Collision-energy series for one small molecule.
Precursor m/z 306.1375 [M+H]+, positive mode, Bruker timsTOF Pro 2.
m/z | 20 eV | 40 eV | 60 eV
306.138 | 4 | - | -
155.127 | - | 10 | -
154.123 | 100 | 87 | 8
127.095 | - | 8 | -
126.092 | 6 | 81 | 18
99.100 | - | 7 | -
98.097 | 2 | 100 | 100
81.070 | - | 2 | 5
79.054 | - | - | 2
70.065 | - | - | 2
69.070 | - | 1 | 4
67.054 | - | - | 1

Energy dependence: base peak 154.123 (C9H16NO+) at low CE -> 98.097 (C6H12N+) at high CE.
FRAGMENTS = 154.123 C9H16NO+; 126.092 C7H12NO+; 98.097 C6H12N+
FORMULA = C16H20ClN3O
SMILES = N#Cc1ccc(NCCCN2CCCCCC2=O)cc1Cl
